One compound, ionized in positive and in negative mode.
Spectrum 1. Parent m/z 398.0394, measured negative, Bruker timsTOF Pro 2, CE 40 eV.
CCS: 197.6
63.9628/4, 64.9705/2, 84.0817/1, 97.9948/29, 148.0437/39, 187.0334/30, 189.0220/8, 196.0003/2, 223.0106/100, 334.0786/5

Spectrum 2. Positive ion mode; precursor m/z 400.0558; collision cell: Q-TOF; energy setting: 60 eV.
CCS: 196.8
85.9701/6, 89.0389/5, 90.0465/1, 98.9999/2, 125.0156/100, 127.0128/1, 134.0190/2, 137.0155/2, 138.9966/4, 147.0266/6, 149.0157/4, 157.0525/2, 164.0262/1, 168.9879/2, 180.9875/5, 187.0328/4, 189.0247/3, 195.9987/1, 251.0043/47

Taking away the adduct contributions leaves 399.0467 from 398.0394 as [M-H]-, 399.0485 from 400.0558 as [M+H]+.
- Write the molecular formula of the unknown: C16H18ClN3O3S2
- Note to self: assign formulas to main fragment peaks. from the [M-H]- precursor, 334.0786 C16H17ClN3OS-, 223.0106 C10H8ClN2S-, 187.0334 C10H7N2S-, 148.0437 C5H10NO2S-, 97.9948 C3H2N2S-
- Suggested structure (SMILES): N(C(=O)N1CCS(=O)(=O)C(C)C1)c1ncc(Cc2ccccc2Cl)s1
